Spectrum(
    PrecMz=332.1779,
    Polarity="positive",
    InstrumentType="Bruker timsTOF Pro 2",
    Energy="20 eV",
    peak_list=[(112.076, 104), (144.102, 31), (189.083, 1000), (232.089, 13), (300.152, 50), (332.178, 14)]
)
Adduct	[M+H]+
Neutral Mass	331.1696
Formula	C18H22FN3O2
Neutral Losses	CH4O (methanol) to 300.152
Smiles	COCC1(CC(=O)NC(C)c2ccc(-n3cccn3)c(F)c2)CC1
